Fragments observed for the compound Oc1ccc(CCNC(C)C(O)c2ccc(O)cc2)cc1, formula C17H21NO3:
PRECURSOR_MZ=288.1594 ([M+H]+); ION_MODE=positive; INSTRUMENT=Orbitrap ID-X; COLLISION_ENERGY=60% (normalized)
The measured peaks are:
56.0493 3
77.0384 3
91.0540 28
93.0696 41
95.0489 21
103.0540 39
105.0696 19
107.0490 3
121.0646 100
133.0646 16
150.0913 16
